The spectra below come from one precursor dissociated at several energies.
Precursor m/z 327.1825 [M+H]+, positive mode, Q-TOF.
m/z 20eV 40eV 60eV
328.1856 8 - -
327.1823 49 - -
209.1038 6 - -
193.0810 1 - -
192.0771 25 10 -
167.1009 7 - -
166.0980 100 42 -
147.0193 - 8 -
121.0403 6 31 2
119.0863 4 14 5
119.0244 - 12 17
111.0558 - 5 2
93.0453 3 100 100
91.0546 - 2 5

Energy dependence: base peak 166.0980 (C8H12N3O+) at low CE -> 93.0453 (C5H5N2+) at high CE.
Which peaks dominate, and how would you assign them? 192.0771 C9H10N3O2+, 166.0980 C8H12N3O+, 121.0403 C6H5N2O+, 119.0863 C9H11+, 119.0244 C6H3N2O+, 93.0453 C5H5N2+. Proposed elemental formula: C18H22N4O2. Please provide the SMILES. Cc1ccc(C(C)NC(=O)Nc2ccnc(C(=O)N(C)C)c2)cc1. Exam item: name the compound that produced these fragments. N,N-dimethyl-4-({[1-(4-methylphenyl)ethyl]carbamoyl}amino)pyridine-2-carboxamide.
